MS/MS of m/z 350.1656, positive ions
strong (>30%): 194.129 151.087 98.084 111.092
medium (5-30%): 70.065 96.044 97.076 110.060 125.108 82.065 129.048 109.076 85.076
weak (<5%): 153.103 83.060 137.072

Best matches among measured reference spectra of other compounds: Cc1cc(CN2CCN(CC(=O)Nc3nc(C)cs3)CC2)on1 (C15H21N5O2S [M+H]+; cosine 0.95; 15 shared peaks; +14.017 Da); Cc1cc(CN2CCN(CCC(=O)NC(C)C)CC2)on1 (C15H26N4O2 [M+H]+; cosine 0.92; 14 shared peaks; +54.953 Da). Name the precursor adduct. [M+H]+. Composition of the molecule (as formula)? C16H23N5O2S. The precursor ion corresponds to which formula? C16H24N5O2S+. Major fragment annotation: 194.129 C10H16N3O+; 151.087 C8H11N2O+; 98.084 C5H10N2+. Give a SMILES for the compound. C1CN(Cc2cc(C)no2)CCN1CC(=O)Nc1nc(C)c(C)s1. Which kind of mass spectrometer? Bruker timsTOF Pro 2. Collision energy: 40 eV. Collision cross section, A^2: 188.6.
